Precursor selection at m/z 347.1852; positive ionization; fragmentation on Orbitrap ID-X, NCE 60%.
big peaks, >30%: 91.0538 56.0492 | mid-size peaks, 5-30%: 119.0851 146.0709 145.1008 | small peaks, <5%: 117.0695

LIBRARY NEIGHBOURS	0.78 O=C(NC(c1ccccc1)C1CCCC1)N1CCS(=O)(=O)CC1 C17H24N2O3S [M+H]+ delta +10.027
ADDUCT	[M+H]+
FORMULA	C21H22N4O
PRECURSOR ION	C21H23N4O+
DIAGNOSTIC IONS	91.0538 = benzyl/tropylium
SMILES	CCC(C(=O)N1CC(n2cc(-c3ccccc3)nn2)C1)c1ccccc1
